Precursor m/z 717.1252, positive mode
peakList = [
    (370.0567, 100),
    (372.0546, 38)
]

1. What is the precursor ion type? [2M+Na]+
2. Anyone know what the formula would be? C16H14ClN3O4
3. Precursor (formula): C32H28Cl2N6NaO8+
4. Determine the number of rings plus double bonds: 11
5. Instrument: Bruker timsTOF Pro 2
6. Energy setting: 40 eV
7. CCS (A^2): 252.0
